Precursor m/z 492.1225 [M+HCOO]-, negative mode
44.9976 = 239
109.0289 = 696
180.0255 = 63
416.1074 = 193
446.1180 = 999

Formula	C24H21N3O4S
Fragments	446.1180 C24H20N3O4S-, 416.1074 C23H18N3O3S-, 109.0289 C6H5O2-
Groups	amide; lactam; benzene ring; pyridine
Smiles	CCN1C(=O)c2cccnc2Sc2cc(CNC(=O)C3COc4ccccc4O3)ccc21
Instrument	Orbitrap ID-X
Collision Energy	NCE 20%
